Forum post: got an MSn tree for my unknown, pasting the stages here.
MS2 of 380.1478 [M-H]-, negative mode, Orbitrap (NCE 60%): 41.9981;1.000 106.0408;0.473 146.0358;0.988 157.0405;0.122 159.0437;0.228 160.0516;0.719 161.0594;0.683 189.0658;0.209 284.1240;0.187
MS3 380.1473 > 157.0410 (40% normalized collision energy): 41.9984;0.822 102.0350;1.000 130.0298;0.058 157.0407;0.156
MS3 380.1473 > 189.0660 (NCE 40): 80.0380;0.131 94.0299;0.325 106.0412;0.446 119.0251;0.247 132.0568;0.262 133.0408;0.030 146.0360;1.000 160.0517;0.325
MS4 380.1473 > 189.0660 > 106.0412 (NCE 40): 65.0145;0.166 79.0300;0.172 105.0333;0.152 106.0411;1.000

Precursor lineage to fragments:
C18H18N7O3- -(C9H13N5O2)-> C9H5N2O-
1. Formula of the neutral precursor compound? C18H19N7O3
2. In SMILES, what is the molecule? COc1ccc(NC(=O)NCc2cccc(C(N)=O)c2)cc1-n1nnnc1C
